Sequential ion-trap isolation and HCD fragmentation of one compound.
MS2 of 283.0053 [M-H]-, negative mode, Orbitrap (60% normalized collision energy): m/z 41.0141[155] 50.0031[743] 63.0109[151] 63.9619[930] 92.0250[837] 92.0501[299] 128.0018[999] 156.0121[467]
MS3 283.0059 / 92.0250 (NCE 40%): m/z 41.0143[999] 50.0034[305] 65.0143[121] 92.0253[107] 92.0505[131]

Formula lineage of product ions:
C10H8ClN4O2S-, minus C6H6ClNO2S gives C4H2N3-
{"formula": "C10H9ClN4O2S", "name": "Sulfachloropyridazine", "smiles": "c1cc(NS(=O)(=O)c2ccc(N)cc2)nnc1Cl"}
